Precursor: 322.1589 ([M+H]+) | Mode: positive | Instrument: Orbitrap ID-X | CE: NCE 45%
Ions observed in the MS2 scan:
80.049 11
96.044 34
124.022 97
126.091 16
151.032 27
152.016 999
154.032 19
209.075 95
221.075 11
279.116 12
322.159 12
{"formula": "C16H23N3O2S", "smiles": "CSc1ncccc1C(=O)N1CCCN(C2CCOC2)CC1"}
